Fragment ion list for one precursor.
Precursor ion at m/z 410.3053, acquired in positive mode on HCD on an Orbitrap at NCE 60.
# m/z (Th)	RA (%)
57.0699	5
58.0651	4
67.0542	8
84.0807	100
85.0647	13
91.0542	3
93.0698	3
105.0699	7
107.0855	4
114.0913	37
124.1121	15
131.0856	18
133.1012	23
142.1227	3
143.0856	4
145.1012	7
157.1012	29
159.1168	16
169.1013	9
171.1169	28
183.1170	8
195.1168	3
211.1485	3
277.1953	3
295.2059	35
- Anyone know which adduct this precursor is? [M+H]+
- Predicted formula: C27H39NO2
- Give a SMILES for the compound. Cc1c(C(C)C2NCC(C)CC2O)ccc2c1CC1C2CC=C2CC(O)CCC21C
- Name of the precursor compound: Veratramine
